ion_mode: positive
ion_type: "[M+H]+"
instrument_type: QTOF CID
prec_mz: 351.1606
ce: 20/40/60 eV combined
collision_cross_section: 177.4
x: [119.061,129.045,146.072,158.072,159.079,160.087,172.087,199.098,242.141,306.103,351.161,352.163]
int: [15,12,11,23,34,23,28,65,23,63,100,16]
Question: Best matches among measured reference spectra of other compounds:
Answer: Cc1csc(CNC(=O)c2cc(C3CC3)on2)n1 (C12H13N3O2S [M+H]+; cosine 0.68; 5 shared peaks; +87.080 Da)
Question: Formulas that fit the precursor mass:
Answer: C16H24F2O6 (-2.2 ppm), C15H22N6O2S (+2.4 ppm), C13H24FN4O4P (+4.0 ppm), C13H25F3O7 (-5.5 ppm), C20H22N4S (-9.1 ppm); 67 CHNOPSFCl formulas within 10 ppm
Question: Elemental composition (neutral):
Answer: C15H22N6O2S
Question: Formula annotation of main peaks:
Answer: 306.103 C13H16N5O2S+, 242.141 C13H16N5+, 199.098 C11H11N4+, 172.087 C10H10N3+, 160.087 C9H10N3+, 158.072 C9H8N3+, 146.072 C8H8N3+, 129.045 C8H5N2+
Question: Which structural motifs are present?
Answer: tertiary amine, sulfonamide, benzene ring, piperazine, pyrimidine
Question: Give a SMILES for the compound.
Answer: CN(C)S(=O)(=O)N1CCN(Cc2nc(N)c3ccccc3n2)CC1
